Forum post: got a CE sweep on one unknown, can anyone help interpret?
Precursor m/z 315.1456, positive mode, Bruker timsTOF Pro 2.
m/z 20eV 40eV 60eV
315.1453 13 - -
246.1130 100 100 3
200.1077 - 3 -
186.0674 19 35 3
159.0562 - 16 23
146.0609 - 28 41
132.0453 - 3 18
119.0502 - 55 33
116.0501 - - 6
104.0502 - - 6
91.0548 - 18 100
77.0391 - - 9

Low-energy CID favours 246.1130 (C14H16NO3+), whereas high-energy CID favours 91.0548 (C7H7+).
1. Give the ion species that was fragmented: [M+H]+
2. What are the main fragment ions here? 246.1130 C14H16NO3+, 186.0674 C10H8N3O+, 146.0609 C9H8NO+, 132.0453 C8H6NO+, 119.0502 C8H7O+, 91.0548 C7H7+
3. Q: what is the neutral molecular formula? C16H18N4O3
4. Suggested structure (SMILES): C1CN(C(=O)c2ccccc2Cn2cncn2)CC1(C)C(=O)O
5. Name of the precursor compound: 3-methyl-1-{2-[(1H-1,2,4-triazol-1-yl)methyl]benzoyl}pyrrolidine-3-carboxylic acid
